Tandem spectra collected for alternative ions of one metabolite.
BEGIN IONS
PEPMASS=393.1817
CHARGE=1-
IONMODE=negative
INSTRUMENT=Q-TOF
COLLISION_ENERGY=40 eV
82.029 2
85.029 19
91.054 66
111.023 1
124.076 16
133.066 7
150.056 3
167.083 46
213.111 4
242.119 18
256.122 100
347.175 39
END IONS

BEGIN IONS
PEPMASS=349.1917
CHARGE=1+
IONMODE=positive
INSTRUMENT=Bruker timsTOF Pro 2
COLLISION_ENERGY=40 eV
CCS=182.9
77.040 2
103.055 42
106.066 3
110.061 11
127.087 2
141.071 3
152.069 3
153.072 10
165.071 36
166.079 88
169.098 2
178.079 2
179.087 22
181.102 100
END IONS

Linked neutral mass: 348.1835 from 393.1817 as [M+HCOO]-, 348.1844 from 349.1917 as [M+H]+
- Formula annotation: C22H24N2O2
- Interpreted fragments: from the [M+H]+ precursor, 181.102 C14H13+; 179.087 C14H11+; 110.061 C6H8NO+; 103.055 C8H7+
- Suggested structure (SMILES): Cc1noc(C)c1CCC(=O)NC(Cc1ccccc1)c1ccccc1
